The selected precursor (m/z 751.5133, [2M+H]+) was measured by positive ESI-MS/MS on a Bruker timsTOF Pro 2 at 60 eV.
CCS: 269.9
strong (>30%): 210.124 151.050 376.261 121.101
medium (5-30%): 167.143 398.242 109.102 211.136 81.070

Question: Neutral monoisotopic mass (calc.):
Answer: 375.2522
Question: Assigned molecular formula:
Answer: C21H33N3O3
Question: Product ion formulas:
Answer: 376.261 C21H34N3O3+; 210.124 C10H16N3O2+; 167.143 C11H19O+; 151.050 C7H7N2O2+; 121.101 C9H13+; 109.102 C8H13+; 81.070 C6H9+
Question: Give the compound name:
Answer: N-{3-ethoxyspiro[3.5]nonan-1-yl}-N-propyl-5H,6H,8H-imidazo[2,1-c][1,4]oxazine-2-carboxamide
Question: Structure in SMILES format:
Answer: CCCN(C(=O)c1cn2c(n1)COCC2)C1CC(OCC)C12CCCCC2
